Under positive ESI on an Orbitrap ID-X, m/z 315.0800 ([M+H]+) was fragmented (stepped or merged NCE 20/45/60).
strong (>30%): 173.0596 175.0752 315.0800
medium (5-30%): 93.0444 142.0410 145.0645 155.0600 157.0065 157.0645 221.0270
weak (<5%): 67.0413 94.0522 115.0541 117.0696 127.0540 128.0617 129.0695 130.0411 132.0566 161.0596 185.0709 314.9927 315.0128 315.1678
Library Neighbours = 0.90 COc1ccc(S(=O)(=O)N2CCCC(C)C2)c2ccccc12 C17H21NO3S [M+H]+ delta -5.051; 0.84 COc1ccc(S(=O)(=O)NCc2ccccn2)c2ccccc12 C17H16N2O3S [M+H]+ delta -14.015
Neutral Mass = 314.0725
Candidate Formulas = C16H14N2O3S (+0.7 ppm), C12H18F3O2PS (+3.2 ppm), C14H19O4PS (-4.6 ppm); 35 CHNOPSFCl formulas within 5 ppm
Formula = C16H14N2O3S
Rdbe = 11
Groups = methoxy, sulfonamide, benzene ring, pyridine
Smiles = COc1ccc(S(=O)(=O)Nc2ccncc2)c2ccccc12
